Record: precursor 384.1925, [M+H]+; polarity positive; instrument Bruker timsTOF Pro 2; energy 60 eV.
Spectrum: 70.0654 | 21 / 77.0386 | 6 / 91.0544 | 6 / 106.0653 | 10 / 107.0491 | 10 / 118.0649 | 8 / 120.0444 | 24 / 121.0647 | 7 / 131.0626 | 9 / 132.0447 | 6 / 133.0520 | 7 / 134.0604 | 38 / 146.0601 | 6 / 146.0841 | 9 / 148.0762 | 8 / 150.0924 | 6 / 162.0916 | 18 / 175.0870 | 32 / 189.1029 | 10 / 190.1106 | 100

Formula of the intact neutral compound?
C21H25N3O4
Name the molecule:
N-(2,3-dihydro-1,4-benzodioxin-6-yl)-2-[4-(2-methoxyphenyl)piperazin-1-yl]acetamide
Can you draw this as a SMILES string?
COc1ccccc1N1CCN(CC(=O)Nc2ccc3c(c2)OCCO3)CC1
